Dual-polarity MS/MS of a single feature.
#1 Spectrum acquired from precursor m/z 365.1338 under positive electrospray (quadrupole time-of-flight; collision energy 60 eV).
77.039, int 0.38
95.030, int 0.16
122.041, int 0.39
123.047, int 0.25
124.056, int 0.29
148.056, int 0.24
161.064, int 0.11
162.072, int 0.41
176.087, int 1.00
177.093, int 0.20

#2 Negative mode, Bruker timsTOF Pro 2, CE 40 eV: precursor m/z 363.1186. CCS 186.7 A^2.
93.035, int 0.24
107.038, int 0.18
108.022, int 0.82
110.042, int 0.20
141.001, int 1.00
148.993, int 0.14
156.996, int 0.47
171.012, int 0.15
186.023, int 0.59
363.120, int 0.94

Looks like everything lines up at 364.1265 from 365.1338 as [M+H]+, 364.1259 from 363.1186 as [M-H]- neutral.
Q: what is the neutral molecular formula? C18H21FN2O3S
Give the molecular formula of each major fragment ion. from the [M-H]- precursor, 186.023 C7H8NO3S-, 156.996 C6H5O3S-, 141.001 C6H5O2S-, 110.042 C6H5FN-, 93.035 C6H5O-
Structure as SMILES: COc1ccccc1S(=O)(=O)NCC1CCN(c2ccc(F)cc2)C1
